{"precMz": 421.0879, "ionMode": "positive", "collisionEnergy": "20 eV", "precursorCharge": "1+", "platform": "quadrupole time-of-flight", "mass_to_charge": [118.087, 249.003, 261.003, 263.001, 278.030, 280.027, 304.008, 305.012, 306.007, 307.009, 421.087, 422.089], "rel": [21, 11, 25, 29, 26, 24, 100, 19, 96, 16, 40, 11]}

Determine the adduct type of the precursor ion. [M+H]+. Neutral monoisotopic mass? 420.0797. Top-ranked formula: C18H21BrN4O3. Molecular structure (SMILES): COC(=O)CCCNC(=O)N1CCc2[nH]cnc2C1c1ccc(Br)cc1.
